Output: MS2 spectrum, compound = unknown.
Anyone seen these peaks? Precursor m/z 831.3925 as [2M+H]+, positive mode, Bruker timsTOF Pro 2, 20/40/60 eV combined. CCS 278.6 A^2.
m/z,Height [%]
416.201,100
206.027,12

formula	C22H29N3O3S
smiles	O=C1CCSc2ccc(C(=O)N3CCC(C(=O)N4CCCCCC4)CC3)cc2N1
